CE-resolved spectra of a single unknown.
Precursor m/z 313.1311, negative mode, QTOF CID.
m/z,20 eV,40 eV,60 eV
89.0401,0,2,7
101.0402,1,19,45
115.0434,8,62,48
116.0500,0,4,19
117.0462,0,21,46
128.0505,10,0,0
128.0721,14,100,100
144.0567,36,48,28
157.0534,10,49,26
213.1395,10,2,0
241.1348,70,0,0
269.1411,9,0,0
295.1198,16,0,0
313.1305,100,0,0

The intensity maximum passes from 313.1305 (C16H17N4O3-) at low energy to 128.0721 (C6H10NO2-) at high energy.
{"adduct": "[M-H]-", "fragments": "295.1198 C16H15N4O2-; 144.0567 C8H6N3-; 128.0721 C6H10NO2-", "formula": "C16H18N4O3", "name": "1-[2-(4-phenyl-1H-1,2,3-triazol-1-yl)acetyl]piperidine-2-carboxylic acid", "smiles": "O=C(Cn1cc(-c2ccccc2)nn1)N1CCCCC1C(=O)O"}
